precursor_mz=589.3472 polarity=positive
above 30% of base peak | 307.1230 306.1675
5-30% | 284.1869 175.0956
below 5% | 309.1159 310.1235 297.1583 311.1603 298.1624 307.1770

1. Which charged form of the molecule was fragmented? [2M+Na]+
2. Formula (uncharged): C15H25NO4
3. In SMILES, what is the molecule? O=C(O)CCC1CCCCN1C(=O)CC1CCCCO1
4. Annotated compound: 3-{1-[2-(oxan-2-yl)acetyl]piperidin-2-yl}propanoic acid
5. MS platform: Bruker timsTOF Pro 2
6. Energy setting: 20/40/60 eV combined
7. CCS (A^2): 229.4
